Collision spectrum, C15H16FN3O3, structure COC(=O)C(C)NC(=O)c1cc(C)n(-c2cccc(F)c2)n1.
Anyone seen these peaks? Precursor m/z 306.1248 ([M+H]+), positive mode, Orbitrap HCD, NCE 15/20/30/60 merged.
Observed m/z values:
      m/z  相対強度 [%]        帰属
-----------------------------
 107.0292         3
 128.0495         3
 134.0401         9
 135.0478         3
 136.0559         2
 148.0557        12
 155.0604         3  C10H7N2+
 160.0432        55  C9H5FN2+
 174.0589         3 C10H7FN2+
 203.0618         9 C11H8FN2O+
 221.0723       100
 246.1039        90 C13H13FN3O+
 260.1195         5 C14H15FN3O+
 274.0990        12 C14H13FN3O2+
 288.1146         3 C15H15FN3O2+
 306.1252        26 C15H17FN3O3+
